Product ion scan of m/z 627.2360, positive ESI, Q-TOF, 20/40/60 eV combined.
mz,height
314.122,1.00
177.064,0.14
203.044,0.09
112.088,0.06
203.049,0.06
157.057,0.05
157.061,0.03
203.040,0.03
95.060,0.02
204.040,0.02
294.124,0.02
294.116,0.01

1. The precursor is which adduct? [2M+H]+
2. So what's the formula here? C13H14F3N5O
3. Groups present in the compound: urea, pyridine, pyrazole, trifluoromethyl
4. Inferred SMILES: Cc1cc(NC(=O)NCCc2cn[nH]c2)cnc1C(F)(F)F
